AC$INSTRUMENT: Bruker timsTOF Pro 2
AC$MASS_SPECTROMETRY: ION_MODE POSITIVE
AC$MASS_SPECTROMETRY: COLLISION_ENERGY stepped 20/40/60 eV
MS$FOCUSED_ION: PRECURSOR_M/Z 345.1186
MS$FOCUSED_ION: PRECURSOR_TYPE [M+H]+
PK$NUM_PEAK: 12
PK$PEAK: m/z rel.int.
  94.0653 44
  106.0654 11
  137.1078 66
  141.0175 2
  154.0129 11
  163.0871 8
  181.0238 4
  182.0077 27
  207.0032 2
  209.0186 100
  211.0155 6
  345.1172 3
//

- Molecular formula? C17H17FN4OS
- Predicted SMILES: Cc1c(F)ccc2sc(NC(=O)N(C)CCc3ccccn3)nc12
